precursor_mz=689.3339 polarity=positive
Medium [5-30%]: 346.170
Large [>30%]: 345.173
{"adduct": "[2M+H]+", "formula": "C18H21FN4O2", "instrument": "Bruker timsTOF Pro 2", "collision_energy": "20 eV", "ccs": "261.5"}
